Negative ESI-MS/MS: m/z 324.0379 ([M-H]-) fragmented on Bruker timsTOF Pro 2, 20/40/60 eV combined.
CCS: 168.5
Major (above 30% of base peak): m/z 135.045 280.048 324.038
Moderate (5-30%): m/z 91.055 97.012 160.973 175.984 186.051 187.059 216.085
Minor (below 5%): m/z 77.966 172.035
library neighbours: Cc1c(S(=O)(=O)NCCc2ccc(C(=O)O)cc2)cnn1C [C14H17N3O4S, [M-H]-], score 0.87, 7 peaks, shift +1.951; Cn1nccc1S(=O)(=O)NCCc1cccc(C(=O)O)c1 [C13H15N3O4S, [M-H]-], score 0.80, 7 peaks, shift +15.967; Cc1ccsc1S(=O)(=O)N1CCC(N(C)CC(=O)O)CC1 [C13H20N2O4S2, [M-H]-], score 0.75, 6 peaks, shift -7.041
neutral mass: 325.0442
formula: C14H15NO4S2
fragments: 280.048 C13H14NO2S2-, 135.045 C8H7O2-, 97.012 C5H5S-
smiles: Cc1ccsc1S(=O)(=O)NCCc1ccc(C(=O)O)cc1
